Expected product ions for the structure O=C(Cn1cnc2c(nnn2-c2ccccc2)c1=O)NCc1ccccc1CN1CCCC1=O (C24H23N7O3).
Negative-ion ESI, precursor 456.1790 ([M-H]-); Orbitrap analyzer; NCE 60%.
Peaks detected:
mz_values = [41.9980, 64.0061, 65.0139, 98.0353, 107.0117, 122.0354, 141.0452, 184.0504]
intensity_values = [73, 94, 87, 100, 48, 94, 79, 72]
ion = ["CNO-", "", "", "", "", "", "C9H5N2-", ""]
